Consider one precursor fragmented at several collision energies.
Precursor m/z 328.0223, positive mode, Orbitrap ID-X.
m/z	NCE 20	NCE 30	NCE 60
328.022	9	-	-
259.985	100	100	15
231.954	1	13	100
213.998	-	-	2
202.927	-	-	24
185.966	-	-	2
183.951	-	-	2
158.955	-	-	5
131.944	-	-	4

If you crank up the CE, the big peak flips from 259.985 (C8H11BrN3S+) to 231.954 (C6H7BrN3S+).
Ionized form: [M+H]+
Determine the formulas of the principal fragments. 259.985 C8H11BrN3S+; 231.954 C6H7BrN3S+; 202.927 C5H4BrN2S+
Determine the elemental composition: C11H14BrN5S
Structural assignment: CSc1ncc(Br)c(NCCCn2ccnc2)n1
